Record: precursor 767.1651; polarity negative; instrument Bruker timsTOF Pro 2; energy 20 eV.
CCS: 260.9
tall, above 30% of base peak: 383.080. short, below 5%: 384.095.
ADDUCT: [2M-H]-
FORMULA: C16H15F3N4O2S
